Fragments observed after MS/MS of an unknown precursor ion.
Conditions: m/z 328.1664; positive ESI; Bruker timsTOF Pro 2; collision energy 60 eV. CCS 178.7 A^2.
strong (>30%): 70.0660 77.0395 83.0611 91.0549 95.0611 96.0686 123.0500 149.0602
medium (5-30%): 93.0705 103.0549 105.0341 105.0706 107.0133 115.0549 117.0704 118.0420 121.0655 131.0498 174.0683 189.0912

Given [M+H]+, one obtains M = 328.1664 - 1.0073 = 327.1591 Da.
Only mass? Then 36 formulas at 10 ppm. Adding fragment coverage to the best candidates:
C15H22FN3O4 -1.0 ppm, 94%
C18H21N3O3 +2.5 ppm, 94%
C13H22ClN7O +5.2 ppm, 94%
C12H22N7O2P +5.7 ppm, 94%
C13H19F2N7O -8.5 ppm, 96%
Coverage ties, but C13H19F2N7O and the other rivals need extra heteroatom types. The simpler C18H21N3O3 is right (+2.5 ppm; RDBE 10).
Formulas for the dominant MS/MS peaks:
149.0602 C9H9O2+, loss of C9H13N3O
115.0549 C9H7+, loss of C9H15N3O3
103.0549 C8H7+, loss of C10H15N3O3
96.0686 C5H8N2+, loss of C13H14NO3
95.0611 C5H7N2+, loss of C13H15NO3
91.0549 C7H7+, loss of C11H15N3O3; benzyl/tropylium
83.0611 C4H7N2+, loss of C14H15NO3
77.0395 C6H5+, loss of C12H17N3O3; phenyl
70.0660 C4H8N+, loss of C14H14N2O3; pyrrolinium (proline/pyrrolidine immonium)
Fragmentation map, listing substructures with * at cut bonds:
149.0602 *C(*)c1cccc2c1OCCO2
96.0686 *Cn1ccnc1C
95.0611 *Cn1ccnc1C
83.0611 *n1ccnc1C
Assigned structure Cc1nccn1CC(=O)N1CCCC1c1cccc2c1OCCO2; molecular formula C18H21N3O3.
